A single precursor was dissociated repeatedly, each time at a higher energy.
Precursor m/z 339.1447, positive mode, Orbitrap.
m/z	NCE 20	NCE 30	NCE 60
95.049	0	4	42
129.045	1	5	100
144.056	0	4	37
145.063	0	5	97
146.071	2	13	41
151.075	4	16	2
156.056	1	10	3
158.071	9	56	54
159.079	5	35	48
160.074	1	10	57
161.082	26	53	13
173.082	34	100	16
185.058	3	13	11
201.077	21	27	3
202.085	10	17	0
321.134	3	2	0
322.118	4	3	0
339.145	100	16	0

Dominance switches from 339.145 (C18H19N4O3+) to 129.045 (C8H5N2+) across the collision energy range.
Which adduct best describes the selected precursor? [M+H]+. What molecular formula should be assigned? C18H18N4O3. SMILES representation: CCOc1ccccc1OCC(=O)NN=C1N=C(N)c2ccccc21.
